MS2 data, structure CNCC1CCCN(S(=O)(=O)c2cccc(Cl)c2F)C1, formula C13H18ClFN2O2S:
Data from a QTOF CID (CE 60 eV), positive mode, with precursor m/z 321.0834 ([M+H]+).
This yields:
dominant [over 30%]: 128.991. intermediate [5 to 30%]: 82.066 96.081 108.984 156.997 192.953. minor [up to 5%]: 93.014 144.985.
